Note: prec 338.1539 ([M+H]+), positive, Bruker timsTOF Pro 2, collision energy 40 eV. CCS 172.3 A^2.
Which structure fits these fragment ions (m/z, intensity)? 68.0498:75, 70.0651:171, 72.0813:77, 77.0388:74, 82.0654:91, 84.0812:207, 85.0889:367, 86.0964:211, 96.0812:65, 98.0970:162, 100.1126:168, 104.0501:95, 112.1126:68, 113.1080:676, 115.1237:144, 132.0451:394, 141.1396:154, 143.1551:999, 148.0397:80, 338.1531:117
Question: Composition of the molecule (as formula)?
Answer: C16H23N3O3S
Question: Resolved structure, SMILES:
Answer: CCCN1CCCN(S(=O)(=O)Cc2noc3ccccc23)CC1
Question: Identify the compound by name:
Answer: 3-{[(4-propyl-1,4-diazepan-1-yl)sulfonyl]methyl}-1,2-benzoxazole
